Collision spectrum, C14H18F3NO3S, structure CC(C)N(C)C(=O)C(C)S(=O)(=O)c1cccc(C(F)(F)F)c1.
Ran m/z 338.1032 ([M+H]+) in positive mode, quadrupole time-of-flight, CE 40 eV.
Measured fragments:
68.0499 8 C4H6N+
69.0573 7 C4H7N+
86.0602 11 C4H8NO+
87.0681 47 C4H9NO+
114.0921 8 C6H12NO+
129.1153 2 C7H15NO+
145.0268 100 C7H4F3+
164.9985 7
173.0311 35
173.0572 6
190.9977 3 C7H5F2O2S+
192.9935 45 C7H4F3OS+
194.9898 2
208.9885 54 C7H4F3O2S+
210.9834 3
265.0149 3 C10H8F3O3S+
278.0461 7 C11H11F3NO2S+
296.0567 2 C11H13F3NO3S+
CCS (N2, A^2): 168.5
